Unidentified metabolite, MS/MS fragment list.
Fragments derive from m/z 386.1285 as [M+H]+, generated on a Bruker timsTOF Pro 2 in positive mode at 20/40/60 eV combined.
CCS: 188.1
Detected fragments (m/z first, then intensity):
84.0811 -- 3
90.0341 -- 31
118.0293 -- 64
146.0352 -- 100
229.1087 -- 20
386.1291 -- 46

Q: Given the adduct [M+H]+, what is the neutral mass? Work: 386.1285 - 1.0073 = 385.1212 Da.
Elemental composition C18H19N5O3S (+0.9 ppm, RDBE 12), picked from 121 formulas within 10 ppm.
Consistent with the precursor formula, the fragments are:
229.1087 C12H13N4O+, loss of C6H7NO2S
146.0352 C7H4N3O+, loss of C11H16N2O2S
90.0341 C6H4N+, loss of C12H16N4O3S
Which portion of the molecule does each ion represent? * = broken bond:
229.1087 *C1CCN(C(=O)c2ccc3[nH]nnc3c2)CC1
146.0352 *C(=O)c1ccc2[nH]nnc2c1
The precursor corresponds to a C18H19N5O3S species with structure O=C(c1ccc2[nH]nnc2c1)N1CCC(NS(=O)(=O)c2ccccc2)CC1.
